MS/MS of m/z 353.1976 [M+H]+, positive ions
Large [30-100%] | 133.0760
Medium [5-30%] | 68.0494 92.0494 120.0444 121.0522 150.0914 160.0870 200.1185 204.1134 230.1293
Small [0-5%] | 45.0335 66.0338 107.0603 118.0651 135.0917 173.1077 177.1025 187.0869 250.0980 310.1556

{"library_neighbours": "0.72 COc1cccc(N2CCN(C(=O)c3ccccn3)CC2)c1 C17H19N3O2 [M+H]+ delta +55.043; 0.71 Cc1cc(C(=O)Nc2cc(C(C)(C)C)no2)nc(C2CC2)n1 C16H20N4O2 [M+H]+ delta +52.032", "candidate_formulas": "C12H26ClFN8O (+0.3 ppm), C17H33FO2S2 (-0.8 ppm), C20H24N4O2 (+1.1 ppm), C15H24F4N4O (+4.8 ppm); 21 CHNOPSFCl formulas within 5 ppm", "formula": "C20H24N4O2", "fragments": "204.1134 C11H14N3O+; 160.0870 C9H10N3+; 133.0760 C8H9N2+", "smiles": "N1(c2ccccc2OC)CCN(C(=O)c2cc(C)nc(C3CC3)n2)CC1", "instrument": "Orbitrap ID-X", "collision_energy": "NCE 60"}
